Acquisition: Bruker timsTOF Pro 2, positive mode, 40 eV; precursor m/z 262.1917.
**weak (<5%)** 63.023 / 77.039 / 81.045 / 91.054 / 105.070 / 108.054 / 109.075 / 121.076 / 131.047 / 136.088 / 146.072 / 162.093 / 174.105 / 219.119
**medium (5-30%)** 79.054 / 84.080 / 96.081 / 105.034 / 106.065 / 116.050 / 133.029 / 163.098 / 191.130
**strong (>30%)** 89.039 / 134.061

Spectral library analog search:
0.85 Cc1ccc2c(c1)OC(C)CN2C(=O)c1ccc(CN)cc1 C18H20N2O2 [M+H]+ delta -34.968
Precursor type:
[M+H]+
Possible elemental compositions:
C15H23N3O (+1.2 ppm), C13H28NO2P (-5.1 ppm), C8H20FN9 (+7.1 ppm); 5 CHNOPSFCl formulas within 10 ppm
Determine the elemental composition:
C15H23N3O
Q: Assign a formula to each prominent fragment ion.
163.098 C10H13NO+, 134.061 C8H8NO+, 106.065 C7H8N+, 105.034 C7H5O+, 89.039 C7H5+
Groups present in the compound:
amide; primary amine; tertiary amine; benzene ring; pyrrolidine
Which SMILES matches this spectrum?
c1(C(=O)N(C)CC2CCN(C)C2)ccc(CN)cc1
Name:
4-(aminomethyl)-N-methyl-N-[(1-methylpyrrolidin-3-yl)methyl]benzamide
